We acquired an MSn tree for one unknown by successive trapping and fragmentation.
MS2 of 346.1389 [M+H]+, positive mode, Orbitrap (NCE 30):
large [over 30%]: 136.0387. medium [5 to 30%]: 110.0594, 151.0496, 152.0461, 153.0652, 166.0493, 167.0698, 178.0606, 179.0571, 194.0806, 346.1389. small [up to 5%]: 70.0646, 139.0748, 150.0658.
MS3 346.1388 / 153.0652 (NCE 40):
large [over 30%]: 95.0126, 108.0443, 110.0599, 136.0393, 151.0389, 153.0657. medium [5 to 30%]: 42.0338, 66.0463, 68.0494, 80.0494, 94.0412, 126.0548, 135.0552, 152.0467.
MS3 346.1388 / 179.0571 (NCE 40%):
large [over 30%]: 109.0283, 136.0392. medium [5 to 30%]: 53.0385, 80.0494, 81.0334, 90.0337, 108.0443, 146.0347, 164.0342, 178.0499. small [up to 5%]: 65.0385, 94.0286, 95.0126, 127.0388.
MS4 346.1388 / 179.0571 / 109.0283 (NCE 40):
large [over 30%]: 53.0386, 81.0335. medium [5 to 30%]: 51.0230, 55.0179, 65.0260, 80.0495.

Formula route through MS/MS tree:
C17H20N3O5+, minus C10H11NO3 gives C7H9N2O2+
C17H20N3O5+, minus C8H11N2O2 gives C9H9NO3+
Q: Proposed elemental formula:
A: C17H19N3O5
Q: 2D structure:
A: COc1cc(OC)c(OC)cc1C=NNC(=O)c1ccc(=O)n(C)c1
